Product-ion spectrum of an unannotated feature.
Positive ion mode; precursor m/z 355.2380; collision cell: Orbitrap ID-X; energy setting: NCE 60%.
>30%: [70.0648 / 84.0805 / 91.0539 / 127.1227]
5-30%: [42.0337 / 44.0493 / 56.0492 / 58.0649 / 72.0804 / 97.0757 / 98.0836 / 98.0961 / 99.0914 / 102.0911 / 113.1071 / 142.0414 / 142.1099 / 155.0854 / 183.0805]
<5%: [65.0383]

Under [M+H]+, neutral M equals 355.2380 - 1.0073 = 354.2307 Da.
At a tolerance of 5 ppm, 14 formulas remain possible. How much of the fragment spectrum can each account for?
C22H30N2O2 0.0 ppm, 100%
C17H31ClN6 +2.4 ppm, 94%
C19H31FN2O3 -3.2 ppm, 94%
C15H27FN8O +4.3 ppm, 95%
Since C22H30N2O2 explains more fragment intensity than any rival, it was chosen (0.0 ppm, RDBE 9).
Peak-by-peak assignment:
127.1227 C7H15N2+, loss of C15H16O2
98.0961 C6H12N+, loss of C16H19NO2
98.0836 C5H10N2+, loss of C17H21O2
91.0539 C7H7+, loss of C15H24N2O2
84.0805 C5H10N+, loss of C17H21NO2
70.0648 C4H8N+, loss of C18H23NO2
44.0493 C2H6N+, loss of C20H25NO2
The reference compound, OCCCN1CCN(CCCOc2ccccc2-c2ccccc2)CC1, has the formula C22H30N2O2.
